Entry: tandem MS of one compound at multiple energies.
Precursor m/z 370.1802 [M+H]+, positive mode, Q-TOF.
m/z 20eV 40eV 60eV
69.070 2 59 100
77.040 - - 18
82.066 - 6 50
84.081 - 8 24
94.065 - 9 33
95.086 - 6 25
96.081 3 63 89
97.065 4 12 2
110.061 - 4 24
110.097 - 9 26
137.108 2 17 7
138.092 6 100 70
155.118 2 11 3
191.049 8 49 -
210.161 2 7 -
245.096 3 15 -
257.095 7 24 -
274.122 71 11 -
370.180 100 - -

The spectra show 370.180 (C17H28N3O4S+) as the strongest signal at low energy, with 69.070 (C5H9+) taking its place at high energy.
What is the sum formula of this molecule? C17H27N3O4S. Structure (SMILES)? O=C1CCC(NS(=O)(=O)C2CN(C(=O)C3CCCC3)C2)C2(CCC2)N1. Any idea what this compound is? 1-cyclopentanecarbonyl-N-{6-oxo-5-azaspiro[3.5]nonan-9-yl}azetidine-3-sulfonamide.
